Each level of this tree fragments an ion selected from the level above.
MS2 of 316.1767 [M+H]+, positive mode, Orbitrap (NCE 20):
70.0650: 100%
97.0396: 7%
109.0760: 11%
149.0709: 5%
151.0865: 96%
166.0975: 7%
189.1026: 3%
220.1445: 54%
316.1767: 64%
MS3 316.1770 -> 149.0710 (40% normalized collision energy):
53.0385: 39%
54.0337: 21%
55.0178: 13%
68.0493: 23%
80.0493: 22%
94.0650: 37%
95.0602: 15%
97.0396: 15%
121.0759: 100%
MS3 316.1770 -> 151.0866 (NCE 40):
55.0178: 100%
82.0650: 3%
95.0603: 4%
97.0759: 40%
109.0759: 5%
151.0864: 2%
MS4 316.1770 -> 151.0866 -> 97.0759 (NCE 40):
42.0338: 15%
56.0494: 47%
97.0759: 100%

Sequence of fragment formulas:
C16H22N5O2+ -(C8H13N3O)-> C8H9N2O+
C16H22N5O2+ -(C8H11N3O)-> C8H11N2O+ -(C3H2O)-> C5H9N2+
- So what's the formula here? C16H21N5O2
- Any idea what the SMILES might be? Cc1n[nH]c(C)c1CCC(=O)N1CCC(Oc2cccnn2)C1
